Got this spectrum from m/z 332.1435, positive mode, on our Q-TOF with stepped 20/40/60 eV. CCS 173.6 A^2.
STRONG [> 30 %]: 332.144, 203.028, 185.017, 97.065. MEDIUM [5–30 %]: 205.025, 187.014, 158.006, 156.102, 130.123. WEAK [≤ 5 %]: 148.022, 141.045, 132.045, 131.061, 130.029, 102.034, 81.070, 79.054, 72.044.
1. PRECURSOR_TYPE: [M+H]+
2. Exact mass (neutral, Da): 331.1354
3. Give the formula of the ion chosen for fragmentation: C17H22N3O2S+
4. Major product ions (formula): 203.028 C10H7N2OS+; 185.017 C10H5N2S+; 156.102 C8H14NO2+; 130.123 C7H16NO+; 97.065 C6H9O+
5. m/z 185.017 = C10H5N2S+
6. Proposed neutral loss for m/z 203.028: C7H15NO
7. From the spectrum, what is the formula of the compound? C17H21N3O2S
8. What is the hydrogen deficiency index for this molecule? 9
9. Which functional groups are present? urea; benzene ring
10. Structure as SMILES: CN(CC1CCCOC1)C(=O)Nc1csnc1-c1ccccc1
11. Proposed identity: 1-methyl-1-[(oxan-3-yl)methyl]-3-(3-phenyl-1,2-thiazol-4-yl)urea
